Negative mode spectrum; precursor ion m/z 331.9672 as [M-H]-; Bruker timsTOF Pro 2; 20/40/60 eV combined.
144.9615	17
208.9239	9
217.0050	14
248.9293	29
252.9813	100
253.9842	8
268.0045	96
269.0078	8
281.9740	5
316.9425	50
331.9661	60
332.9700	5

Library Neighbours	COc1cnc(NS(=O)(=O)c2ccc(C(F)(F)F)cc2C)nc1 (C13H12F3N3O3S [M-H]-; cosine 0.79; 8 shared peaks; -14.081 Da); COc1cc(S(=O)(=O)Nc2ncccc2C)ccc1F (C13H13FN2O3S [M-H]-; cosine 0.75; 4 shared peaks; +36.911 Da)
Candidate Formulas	C6H12Cl2F2NO6P (-0.8 ppm), C11H9Cl2N3O3S (+0.9 ppm), C9H7F4NO4S2 (-2.4 ppm), C9H14Cl2NO4PS (-4.0 ppm), C11H6Cl2FN3O4 (+7.6 ppm); 80 CHNOPSFCl formulas within 10 ppm
Formula	C11H9Cl2N3O3S
Fragments	316.9425 C10H5Cl2N3O3S-, 281.9740 C10H5ClN3O3S-, 208.9239 C6H3Cl2O2S-, 144.9615 C6H3Cl2-
Groups	methoxy, sulfonamide, benzene ring, pyrimidine, aryl chloride
Smiles	n1cc(OC)cnc1NS(=O)(=O)c1cccc(Cl)c1Cl
